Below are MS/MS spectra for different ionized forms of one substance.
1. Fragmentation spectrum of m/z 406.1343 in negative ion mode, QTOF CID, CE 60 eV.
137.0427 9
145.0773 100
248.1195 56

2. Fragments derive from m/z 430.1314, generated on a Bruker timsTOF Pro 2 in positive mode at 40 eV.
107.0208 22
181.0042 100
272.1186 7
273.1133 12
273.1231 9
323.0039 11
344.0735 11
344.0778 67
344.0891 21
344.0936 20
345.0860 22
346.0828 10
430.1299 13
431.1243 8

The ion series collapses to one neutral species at 407.1416 from 406.1343 as [M-H]-, 407.1422 from 430.1314 as [M+Na]+.
{"formula": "C21H21N5O2S", "fragments": "from the [M-H]- precursor, 248.1195 C16H14N3-", "smiles": "Cc1ccc(-n2c(SCC(=O)N3CCNC3=O)nnc2-c2ccccc2)cc1C", "name": "1-(2-{[4-(3,4-dimethylphenyl)-5-phenyl-4H-1,2,4-triazol-3-yl]sulfanyl}acetyl)imidazolidin-2-one"}
